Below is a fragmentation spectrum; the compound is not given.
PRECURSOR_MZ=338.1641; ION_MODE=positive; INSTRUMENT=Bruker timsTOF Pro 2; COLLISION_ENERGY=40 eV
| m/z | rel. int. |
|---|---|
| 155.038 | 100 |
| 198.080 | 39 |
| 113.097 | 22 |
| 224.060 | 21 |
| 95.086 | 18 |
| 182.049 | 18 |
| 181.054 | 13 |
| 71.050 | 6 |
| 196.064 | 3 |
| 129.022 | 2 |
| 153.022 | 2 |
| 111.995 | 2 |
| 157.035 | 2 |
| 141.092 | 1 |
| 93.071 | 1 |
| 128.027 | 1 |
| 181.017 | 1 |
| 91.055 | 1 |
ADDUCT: [M+H]+
FORMULA: C17H24ClN3O2
SMILES: CCC1OCCCC1C(=O)N1CCN(c2ncccc2Cl)CC1
